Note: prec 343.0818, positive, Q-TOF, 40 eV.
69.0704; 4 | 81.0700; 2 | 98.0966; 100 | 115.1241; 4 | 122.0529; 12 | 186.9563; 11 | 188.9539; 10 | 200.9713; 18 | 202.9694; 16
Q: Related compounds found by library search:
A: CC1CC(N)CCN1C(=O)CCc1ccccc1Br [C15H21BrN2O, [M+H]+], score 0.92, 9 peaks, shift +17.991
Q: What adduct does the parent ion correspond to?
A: [M+H]+
Q: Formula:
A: C15H20BrFN2O
Q: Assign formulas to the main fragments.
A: 200.9713 C8H7BrF+, 186.9563 C7H5BrF+, 122.0529 C8H7F+, 115.1241 C6H15N2+, 98.0966 C6H12N+, 69.0704 C5H9+
Q: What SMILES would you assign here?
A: CC1CC(N)CCN1C(=O)CCc1ccc(Br)cc1F
Q: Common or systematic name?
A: 1-(4-amino-2-methylpiperidin-1-yl)-3-(4-bromo-2-fluorophenyl)propan-1-one
